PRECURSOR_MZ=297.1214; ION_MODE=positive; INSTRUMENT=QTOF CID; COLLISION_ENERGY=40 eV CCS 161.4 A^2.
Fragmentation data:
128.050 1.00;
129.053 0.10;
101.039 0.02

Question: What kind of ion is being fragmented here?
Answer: [M+H]+
Question: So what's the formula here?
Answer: C15H15F3N2O
Question: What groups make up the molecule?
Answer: amide; benzene ring; pyridine; trifluoromethyl
Question: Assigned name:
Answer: N-ethyl-N-(3,3,3-trifluoropropyl)quinoline-2-carboxamide
Question: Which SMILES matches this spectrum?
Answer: CCN(CCC(F)(F)F)C(=O)c1ccc2ccccc2n1
